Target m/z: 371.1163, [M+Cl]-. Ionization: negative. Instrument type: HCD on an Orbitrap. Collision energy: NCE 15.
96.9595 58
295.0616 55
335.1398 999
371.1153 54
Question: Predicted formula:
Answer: C20H20N2O3
Question: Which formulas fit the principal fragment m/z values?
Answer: 335.1398 C20H19N2O3-
Question: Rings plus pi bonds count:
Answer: 12
Question: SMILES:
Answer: COC(=O)c1cn(CC(=O)Nc2cccc(C)c2C)c2ccccc12
